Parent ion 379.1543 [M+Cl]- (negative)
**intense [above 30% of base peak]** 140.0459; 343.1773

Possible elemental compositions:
C17H32Cl2F2 (0.0 ppm), C18H24N4O3 (+0.2 ppm), C15H30F2O4S (+4.7 ppm); 23 CHNOPSFCl formulas within 5 ppm
Give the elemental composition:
C18H24N4O3
Neutral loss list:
ClH (hydrogen chloride) to 343.1773
Can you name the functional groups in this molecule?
imide; urea; benzene ring
Deduced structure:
CCc1ccc(C(NC(=O)N2CC3(C2)NC(=O)NC3=O)C(C)C)cc1
Instrument:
Orbitrap ID-X
Energy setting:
NCE 15
